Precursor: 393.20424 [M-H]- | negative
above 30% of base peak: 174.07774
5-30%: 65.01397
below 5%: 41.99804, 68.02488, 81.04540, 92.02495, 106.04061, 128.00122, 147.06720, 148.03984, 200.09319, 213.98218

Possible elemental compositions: C21H26N6O2 (-0.5 ppm), C12H28FN10O2P (-0.8 ppm), C15H31ClF4N4O (-1.9 ppm), C20H39ClOS2 (-4.0 ppm); 35 CHNOPSFCl formulas within 5 ppm. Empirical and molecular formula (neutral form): C21H26N6O2. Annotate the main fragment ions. 174.07774 C8H8N5-; 106.04061 C5H4N3-; 92.02495 C4H2N3-; 65.01397 C3HN2-; 41.99804 CNO-. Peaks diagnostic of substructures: 41.99804 = cyanate. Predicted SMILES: CCCCOc1ccc(C(=O)NCCNc2cc(-n3ccnc3C)ncn2)cc1. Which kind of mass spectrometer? Orbitrap ID-X. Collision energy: 60% (normalized).
